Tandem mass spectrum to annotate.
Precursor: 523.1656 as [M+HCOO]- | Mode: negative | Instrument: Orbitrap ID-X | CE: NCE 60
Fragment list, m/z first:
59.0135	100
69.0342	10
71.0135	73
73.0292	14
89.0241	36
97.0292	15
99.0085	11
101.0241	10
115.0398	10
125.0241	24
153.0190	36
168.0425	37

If [M+HCOO]- is correct, the neutral compound is 523.1656 - 44.9982 = 478.1674 Da.
Note: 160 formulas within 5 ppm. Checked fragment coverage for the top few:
C25H26N4O4S -0.2 ppm, 100%
C17H22N10O7 +0.2 ppm, 100%
C21H31FO9S +0.2 ppm, 100%
C26H32Cl2O4 -0.8 ppm, 100%
C20H30O13 -2.6 ppm, 100%
Tie-break: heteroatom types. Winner C20H30O13 (-2.6 ppm, RDBE 6); runner-up C17H22N10O7 needs more element kinds.
Formulas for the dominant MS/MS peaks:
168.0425 C8H8O4-, loss of C13H23O11
153.0190 C7H5O4-, loss of C14H26O11
125.0241 C6H5O3-, loss of C15H26O12
99.0085 C4H3O3-, loss of C17H28O12
97.0292 C5H5O2-, loss of C16H26O13
89.0241 C3H5O3-, loss of C18H26O12
73.0292 C3H5O2-, loss of C18H26O13
71.0135 C3H3O2-, loss of C18H28O13
59.0135 C2H3O2-, loss of C19H28O13; acetate or sugar cross-ring ion
What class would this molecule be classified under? Carbohydrates and carbohydrate conjugates
In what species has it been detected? Nauclea orientalis, Betula maximowicziana, Betula ermanii, among others
Confirmed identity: Kelampayoside A, C20H30O13, COc1cc(OC2OC(COC3OCC(O)(CO)C3O)C(O)C(O)C2O)cc(OC)c1OC
